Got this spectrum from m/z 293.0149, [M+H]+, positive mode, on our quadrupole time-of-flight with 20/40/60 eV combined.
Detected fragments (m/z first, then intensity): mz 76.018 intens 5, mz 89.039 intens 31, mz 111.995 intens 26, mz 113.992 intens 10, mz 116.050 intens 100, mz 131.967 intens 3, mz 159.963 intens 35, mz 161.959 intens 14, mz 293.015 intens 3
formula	C13H9ClN2O2S
smiles	N#Cc1cccc(CS(=O)(=O)c2ncccc2Cl)c1
name	3-{[(3-chloropyridin-2-yl)sulfonyl]methyl}benzonitrile
